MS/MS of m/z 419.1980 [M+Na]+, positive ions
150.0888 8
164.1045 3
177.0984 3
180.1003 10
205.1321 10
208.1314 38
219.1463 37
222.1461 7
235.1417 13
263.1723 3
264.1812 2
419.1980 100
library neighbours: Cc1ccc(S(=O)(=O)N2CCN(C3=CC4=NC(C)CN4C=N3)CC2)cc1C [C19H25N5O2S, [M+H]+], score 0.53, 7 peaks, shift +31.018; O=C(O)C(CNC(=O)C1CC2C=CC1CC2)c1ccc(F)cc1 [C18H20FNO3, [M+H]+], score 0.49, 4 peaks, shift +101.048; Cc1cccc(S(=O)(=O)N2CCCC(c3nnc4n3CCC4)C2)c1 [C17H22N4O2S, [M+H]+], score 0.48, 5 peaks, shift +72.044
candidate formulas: C10H28ClF3N10O (-0.1 ppm), C20H32N2O4S (+1.3 ppm), C19H35F2O2PS (+6.1 ppm); 72 CHNOPSFCl formulas within 10 ppm
formula: C20H32N2O4S
smiles: CCOCC(NC(=O)C1CCN(S(=O)(=O)Cc2ccccc2)CC1)C(C)C
name: N-(1-ethoxy-3-methylbutan-2-yl)-1-phenylmethanesulfonylpiperidine-4-carboxamide
instrument: Bruker timsTOF Pro 2
collision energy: 40 eV
ccs: 194.5
